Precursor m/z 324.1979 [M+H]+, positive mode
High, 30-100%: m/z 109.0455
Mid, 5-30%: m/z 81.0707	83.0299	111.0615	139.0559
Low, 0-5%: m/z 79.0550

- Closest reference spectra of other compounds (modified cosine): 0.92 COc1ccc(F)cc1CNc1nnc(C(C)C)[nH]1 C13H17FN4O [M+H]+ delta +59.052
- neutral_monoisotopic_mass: 323.1897
- Candidate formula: C18H26FNO3
- Which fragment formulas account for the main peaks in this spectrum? 139.0559 C8H8FO+, 111.0615 C7H8F+, 109.0455 C7H6F+, 83.0299 C5H4F+, 81.0707 C6H9+
- The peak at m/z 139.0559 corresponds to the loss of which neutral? C10H19NO2
- Canonical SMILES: C1(CNC(=O)Cc2cc(F)ccc2OC)CCCOC1C(C)C
- MS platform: Bruker timsTOF Pro 2
- Energy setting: 60 eV
- CCS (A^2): 175.4
